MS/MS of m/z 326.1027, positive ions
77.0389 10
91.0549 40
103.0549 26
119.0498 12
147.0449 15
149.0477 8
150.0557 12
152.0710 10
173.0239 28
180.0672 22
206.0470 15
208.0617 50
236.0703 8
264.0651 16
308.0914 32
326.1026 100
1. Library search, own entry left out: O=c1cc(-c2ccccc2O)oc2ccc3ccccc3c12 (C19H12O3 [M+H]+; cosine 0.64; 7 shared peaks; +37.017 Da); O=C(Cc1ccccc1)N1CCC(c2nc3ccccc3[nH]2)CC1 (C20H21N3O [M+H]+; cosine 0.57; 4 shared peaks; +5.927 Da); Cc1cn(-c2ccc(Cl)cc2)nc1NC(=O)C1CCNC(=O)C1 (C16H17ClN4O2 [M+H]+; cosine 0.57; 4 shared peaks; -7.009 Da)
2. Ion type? [M+H-CH3OH]+
3. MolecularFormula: C19H19NO6
4. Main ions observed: 308.0914 C18H14NO4+, 208.0617 C10H10NO4+, 91.0549 C7H7+
5. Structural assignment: COC(=O)c1cc(OC)c(OC)cc1NC(=O)C1Cc2ccccc2O1
6. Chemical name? methyl 2-(2,3-dihydro-1-benzofuran-2-amido)-4,5-dimethoxybenzoate
7. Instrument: Bruker timsTOF Pro 2
8. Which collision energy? 20/40/60 eV combined
9. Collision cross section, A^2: 176.2
